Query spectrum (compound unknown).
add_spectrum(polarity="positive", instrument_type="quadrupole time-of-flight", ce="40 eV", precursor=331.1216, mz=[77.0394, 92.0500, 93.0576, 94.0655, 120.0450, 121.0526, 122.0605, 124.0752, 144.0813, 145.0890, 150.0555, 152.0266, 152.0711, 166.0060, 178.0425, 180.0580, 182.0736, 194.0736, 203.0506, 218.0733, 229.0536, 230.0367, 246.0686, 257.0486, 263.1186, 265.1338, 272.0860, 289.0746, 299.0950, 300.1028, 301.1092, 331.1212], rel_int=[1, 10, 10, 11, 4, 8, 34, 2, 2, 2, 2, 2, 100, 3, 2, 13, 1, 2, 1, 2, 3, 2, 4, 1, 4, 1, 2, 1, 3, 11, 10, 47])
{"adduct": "[M+H]+", "formula": "C18H19ClN2O2", "groups": "amide, methoxy, benzene ring, pyridine, aryl chloride", "smiles": "COCc1cncc(C(=O)N2CCCCc3cc(Cl)ccc32)c1"}
